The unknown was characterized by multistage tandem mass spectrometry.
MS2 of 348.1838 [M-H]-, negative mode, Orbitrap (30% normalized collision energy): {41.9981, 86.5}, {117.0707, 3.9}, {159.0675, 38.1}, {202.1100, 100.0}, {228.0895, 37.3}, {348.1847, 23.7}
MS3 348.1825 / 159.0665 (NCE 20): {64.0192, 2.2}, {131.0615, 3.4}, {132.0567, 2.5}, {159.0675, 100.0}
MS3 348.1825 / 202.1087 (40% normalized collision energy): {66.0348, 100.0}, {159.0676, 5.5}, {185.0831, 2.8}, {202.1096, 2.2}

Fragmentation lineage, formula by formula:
C20H22N5O-, minus C12H15NO gives C8H7N4-
C20H22N5O-, minus C10H10O gives C10H12N5-
Formula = C20H23N5O
Smiles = CCC(C(=O)NCCNc1ccc(-n2cccc2)nn1)c1ccccc1
